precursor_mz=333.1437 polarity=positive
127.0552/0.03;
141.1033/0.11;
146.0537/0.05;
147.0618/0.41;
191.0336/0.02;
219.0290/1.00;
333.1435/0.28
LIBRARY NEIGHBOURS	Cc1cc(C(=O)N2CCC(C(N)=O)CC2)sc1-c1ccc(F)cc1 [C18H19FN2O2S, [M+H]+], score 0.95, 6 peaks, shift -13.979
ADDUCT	[M+H]+
FORMULA	C18H21FN2OS
SMILES	CNCC1CCN(C(=O)c2cc(C)c(-c3ccc(F)cc3)s2)C1
INSTRUMENT	Bruker timsTOF Pro 2
COLLISION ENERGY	stepped 20/40/60 eV
CCS	184.8
